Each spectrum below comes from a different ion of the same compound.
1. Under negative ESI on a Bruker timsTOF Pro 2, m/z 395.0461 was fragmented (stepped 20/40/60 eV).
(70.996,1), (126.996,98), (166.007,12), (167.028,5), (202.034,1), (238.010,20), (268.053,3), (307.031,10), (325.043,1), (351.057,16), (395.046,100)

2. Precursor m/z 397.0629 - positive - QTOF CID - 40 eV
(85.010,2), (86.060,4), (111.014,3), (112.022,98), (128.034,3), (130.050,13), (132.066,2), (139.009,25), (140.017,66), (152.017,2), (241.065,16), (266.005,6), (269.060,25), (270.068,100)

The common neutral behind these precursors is 396.0534 from 395.0461 as [M-H]-; 396.0556 from 397.0629 as [M+H]+.
{"formula": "C17H17ClN2O5S", "fragments": "from the [M-H]- precursor, 351.057 C16H16ClN2O3S-, 307.031 C14H12ClN2O2S-, 238.010 C11H9ClNOS-, 167.028 C7H7N2OS-, 126.996 C6H4ClO-", "smiles": "Cc1nc(COc2ccc(Cl)cc2)sc1C(=O)N1CCOC(C(=O)O)C1", "name": "4-{2-[(4-chlorophenoxy)methyl]-4-methyl-1,3-thiazole-5-carbonyl}morpholine-2-carboxylic acid"}
